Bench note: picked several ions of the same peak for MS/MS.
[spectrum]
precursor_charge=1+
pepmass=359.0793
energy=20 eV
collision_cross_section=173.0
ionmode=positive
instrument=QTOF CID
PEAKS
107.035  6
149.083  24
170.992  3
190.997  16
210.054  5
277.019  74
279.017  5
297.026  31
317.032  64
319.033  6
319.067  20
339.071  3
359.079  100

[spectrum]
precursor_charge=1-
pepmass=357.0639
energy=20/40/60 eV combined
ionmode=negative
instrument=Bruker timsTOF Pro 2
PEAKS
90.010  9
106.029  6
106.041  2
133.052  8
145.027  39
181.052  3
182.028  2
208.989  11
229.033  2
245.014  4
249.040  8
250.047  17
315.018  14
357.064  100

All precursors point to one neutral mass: 358.0720 from 359.0793 as [M+H]+, 358.0712 from 357.0639 as [M-H]-.
Neutral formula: C14H13F3N4O2S. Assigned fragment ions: from the [M+H]+ precursor, 319.067 C14H12FN4O2S+, 317.032 C11H8F3N4O2S+, 297.026 C11H7F2N4O2S+, 277.019 C11H6FN4O2S+, 149.083 C7H9N4+. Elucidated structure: c1(S(=O)(=O)Nc2nn(C(C)C)cc2C#N)ccccc1C(F)(F)F.
